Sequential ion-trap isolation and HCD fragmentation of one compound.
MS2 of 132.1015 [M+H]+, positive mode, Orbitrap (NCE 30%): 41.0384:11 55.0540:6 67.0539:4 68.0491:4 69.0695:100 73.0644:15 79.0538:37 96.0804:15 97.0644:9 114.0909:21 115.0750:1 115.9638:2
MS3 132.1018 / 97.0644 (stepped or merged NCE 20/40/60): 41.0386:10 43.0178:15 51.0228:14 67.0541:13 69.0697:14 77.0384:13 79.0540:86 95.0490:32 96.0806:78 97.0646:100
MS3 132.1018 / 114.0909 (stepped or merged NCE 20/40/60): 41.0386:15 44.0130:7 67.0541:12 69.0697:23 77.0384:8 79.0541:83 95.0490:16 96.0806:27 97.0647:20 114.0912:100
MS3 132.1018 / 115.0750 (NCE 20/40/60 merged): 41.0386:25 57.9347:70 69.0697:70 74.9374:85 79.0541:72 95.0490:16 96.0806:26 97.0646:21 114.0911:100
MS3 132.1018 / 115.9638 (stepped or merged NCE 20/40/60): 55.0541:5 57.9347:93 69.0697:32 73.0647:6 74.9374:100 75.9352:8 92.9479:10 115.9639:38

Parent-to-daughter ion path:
C6H14NO2+, minus H5NO gives C6H9O+
C6H14NO2+, minus H2O gives C6H12NO+
C6H14NO2+, minus H3N gives C6H11O2+
{"formula": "C6H13NO2", "smiles": "C(CCCN)CC(=O)O", "name": "6-aminohexanoic acid", "main_genus": "Arabidopsis"}
